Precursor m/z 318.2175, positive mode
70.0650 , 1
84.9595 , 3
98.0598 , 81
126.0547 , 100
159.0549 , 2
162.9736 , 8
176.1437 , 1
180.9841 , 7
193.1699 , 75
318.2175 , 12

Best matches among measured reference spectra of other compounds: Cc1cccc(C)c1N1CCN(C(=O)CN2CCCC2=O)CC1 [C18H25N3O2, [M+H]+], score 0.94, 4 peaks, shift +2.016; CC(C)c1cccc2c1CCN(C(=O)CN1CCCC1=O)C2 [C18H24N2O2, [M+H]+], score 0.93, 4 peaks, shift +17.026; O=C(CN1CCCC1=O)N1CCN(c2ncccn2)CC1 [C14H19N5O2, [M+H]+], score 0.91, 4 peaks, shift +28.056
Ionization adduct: [M+H]+
If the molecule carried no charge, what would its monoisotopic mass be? 317.2103
Formulas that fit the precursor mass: C18H27N3O2 (-0.3 ppm), C8H25F2N9O2 (+0.9 ppm), C13H28ClN7 (+2.4 ppm), C13H27F4N3O (+3.8 ppm), C11H24FN9O (+4.5 ppm); 7 CHNOPSFCl formulas within 5 ppm
What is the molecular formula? C18H27N3O2
Write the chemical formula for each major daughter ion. 193.1699 C12H21N2+, 126.0547 C6H8NO2+, 98.0598 C5H8NO+
Structure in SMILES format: C(=O)(CN1CCCC1=O)N1N=C2CCCCC2C12CCCCC2
Instrument: Orbitrap ID-X
Which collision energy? NCE 30
